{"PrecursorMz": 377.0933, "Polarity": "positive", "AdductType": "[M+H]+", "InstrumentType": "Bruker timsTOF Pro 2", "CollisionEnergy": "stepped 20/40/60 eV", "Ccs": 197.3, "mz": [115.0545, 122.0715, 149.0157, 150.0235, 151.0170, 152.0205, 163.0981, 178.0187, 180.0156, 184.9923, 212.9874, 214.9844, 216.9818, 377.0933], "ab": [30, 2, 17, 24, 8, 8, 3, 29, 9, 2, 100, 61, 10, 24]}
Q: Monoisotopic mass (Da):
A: 376.0858
Q: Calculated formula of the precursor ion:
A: C18H19Cl2N4O+
Q: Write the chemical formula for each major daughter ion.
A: 212.9874 C10H7Cl2O+, 163.0981 C8H11N4+, 150.0235 C9H7Cl+, 149.0157 C9H6Cl+
Q: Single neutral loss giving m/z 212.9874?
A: C8H12N4
Q: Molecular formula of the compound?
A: C18H18Cl2N4O
Q: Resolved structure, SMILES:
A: Clc1cc(Cl)c2c(c1)C=C(CN1CCN(c3cccnn3)CC1)CO2
